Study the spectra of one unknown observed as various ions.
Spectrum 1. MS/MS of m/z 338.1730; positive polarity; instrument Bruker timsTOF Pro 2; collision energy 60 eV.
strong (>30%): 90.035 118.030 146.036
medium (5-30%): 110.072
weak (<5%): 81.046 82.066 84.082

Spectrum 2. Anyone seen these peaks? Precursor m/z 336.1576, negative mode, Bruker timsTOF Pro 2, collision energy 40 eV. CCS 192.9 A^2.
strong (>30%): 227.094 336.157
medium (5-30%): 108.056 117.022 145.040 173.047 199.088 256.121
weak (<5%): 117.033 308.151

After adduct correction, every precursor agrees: 337.1657 from 338.1730 as [M+H]+, 337.1649 from 336.1576 as [M-H]-.
formula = C17H19N7O
fragments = from the [M-H]- precursor, 256.121 C13H14N5O-; 227.094 C12H11N4O-; 173.047 C8H5N4O-; 108.056 C5H6N3-
smiles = CN(c1cccnn1)C1CCN(C(=O)c2ccc3[nH]nnc3c2)CC1
name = N-[1-(1H-1,2,3-benzotriazole-5-carbonyl)piperidin-4-yl]-N-methylpyridazin-3-amine
